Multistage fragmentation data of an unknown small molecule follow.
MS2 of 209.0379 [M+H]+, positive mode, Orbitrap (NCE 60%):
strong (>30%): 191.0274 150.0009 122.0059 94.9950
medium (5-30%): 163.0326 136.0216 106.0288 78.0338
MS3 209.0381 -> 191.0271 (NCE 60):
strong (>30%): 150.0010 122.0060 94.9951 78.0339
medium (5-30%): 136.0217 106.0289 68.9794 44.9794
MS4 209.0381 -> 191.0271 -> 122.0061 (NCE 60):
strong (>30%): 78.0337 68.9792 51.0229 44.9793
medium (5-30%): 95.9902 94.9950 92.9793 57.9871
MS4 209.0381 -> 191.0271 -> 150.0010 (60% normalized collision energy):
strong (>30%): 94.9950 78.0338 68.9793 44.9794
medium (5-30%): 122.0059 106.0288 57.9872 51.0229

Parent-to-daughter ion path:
C9H9N2O2S+ -(H2O)-> C9H7N2OS+ -(C2H3N)-> C7H4NOS+
1. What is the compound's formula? C9H8N2O2S
2. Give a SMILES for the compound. Cc1nc(-c2c[nH]cc2C(=O)O)cs1
3. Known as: 4-(2-methyl-1,3-thiazol-4-yl)-1H-pyrrole-3-carboxylic acid
